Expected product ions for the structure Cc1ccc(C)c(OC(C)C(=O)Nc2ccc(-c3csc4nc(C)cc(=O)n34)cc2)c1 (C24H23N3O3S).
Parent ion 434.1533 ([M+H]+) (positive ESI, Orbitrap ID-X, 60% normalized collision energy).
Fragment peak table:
strong (>30%): 105.070 [C8H9+] 138.024 [C6H6N2S+] 201.048 [C11H9N2S+] 270.070 [C14H12N3OS+] 312.080 [C16H14N3O2S+]
medium (5-30%): 119.072 [C8H9N+] 121.101 [C9H13+] 137.016 [C6H5N2S+] 147.068 [C9H9NO+] 149.096 [C10H13O+] 171.067 175.032 186.037 216.059 [C11H10N3S+] 229.042 [C12H9N2OS+] 246.069 257.062 258.069 [C13H12N3OS+] 269.073 284.085 [C15H14N3OS+]
